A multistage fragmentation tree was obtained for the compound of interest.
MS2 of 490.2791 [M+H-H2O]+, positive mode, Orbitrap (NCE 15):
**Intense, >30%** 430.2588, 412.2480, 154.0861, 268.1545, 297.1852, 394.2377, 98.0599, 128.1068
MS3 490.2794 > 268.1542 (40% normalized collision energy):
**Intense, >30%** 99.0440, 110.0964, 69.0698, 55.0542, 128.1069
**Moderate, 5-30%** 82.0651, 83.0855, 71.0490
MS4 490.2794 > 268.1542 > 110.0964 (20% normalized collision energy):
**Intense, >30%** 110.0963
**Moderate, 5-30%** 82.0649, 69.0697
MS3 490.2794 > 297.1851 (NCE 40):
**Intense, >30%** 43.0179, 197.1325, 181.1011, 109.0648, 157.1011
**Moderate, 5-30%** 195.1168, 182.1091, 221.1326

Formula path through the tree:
C27H40NO7+ -(C13H18O3)-> C14H22NO4+ -(C7H10O4)-> C7H12N+
C27H40NO7+ -(C7H15NO5)-> C20H25O2+
FORMULA: C27H41NO8
CLASS: Lipids and lipid-like molecules / Fatty Acyls
SMILES: CC(=O)OC(C)C=CC(=O)NC1CC(C)C(CC=C(C)C=CC2OC(C)(O)CC3(CO3)C2O)OC1C
